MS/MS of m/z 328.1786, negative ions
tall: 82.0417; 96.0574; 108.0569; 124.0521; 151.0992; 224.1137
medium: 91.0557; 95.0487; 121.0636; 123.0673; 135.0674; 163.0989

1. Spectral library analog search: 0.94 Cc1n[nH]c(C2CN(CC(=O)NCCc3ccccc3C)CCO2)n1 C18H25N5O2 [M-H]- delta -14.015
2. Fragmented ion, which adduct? [M-H]-
3. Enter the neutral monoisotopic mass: 329.1852
4. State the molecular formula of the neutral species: C17H23N5O2
5. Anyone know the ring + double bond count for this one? 9
6. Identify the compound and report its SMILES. Cc1n[nH]c(C2CN(CC(=O)NCCc3ccccc3)CCO2)n1
7. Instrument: Bruker timsTOF Pro 2
8. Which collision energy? 40 eV
9. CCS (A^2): 179.0
